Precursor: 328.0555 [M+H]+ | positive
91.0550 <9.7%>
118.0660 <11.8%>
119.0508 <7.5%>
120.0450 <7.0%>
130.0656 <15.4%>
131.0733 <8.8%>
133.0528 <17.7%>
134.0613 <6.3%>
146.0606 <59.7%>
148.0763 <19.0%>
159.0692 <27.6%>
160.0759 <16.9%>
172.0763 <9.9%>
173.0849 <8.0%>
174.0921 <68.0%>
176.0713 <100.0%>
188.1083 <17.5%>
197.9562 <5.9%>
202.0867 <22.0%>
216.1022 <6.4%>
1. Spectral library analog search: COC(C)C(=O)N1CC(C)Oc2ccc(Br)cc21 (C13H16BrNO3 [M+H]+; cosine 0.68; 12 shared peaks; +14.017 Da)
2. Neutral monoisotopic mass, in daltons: 327.0470
3. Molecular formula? C14H18BrNO3
4. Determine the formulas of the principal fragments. 202.0867 C12H12NO2+, 188.1083 C12H14NO+, 176.0713 C10H10NO2+, 174.0921 C11H12NO+, 160.0759 C10H10NO+, 159.0692 C10H9NO+, 148.0763 C9H10NO+, 146.0606 C9H8NO+
5. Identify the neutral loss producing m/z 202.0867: C2H7BrO
6. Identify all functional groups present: amide, methoxy, benzene ring, aryl bromide
7. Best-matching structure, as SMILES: COC(C)C(=O)N1CC(C)(C)Oc2cc(Br)ccc21
8. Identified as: 1-(7-bromo-2,2-dimethyl-3,4-dihydro-2H-1,4-benzoxazin-4-yl)-2-methoxypropan-1-one
9. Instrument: Bruker timsTOF Pro 2
10. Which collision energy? 60 eV
11. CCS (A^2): 164.9
